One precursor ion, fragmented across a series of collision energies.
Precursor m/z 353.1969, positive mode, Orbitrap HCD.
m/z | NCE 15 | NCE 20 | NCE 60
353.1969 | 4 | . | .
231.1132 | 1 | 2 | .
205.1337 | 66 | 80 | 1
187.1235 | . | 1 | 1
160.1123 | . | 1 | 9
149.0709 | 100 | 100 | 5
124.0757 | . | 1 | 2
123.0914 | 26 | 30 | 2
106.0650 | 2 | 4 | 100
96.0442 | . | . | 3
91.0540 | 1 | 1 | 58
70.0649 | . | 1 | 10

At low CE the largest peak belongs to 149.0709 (C8H9N2O+); by high CE, 106.0650 (C7H8N+) is largest.
Which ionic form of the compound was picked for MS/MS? [M+H]+. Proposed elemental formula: C20H24N4O2. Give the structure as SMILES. CC(NC(=O)NC1CCCN(Cc2ccccc2)C1=O)c1ccccn1.
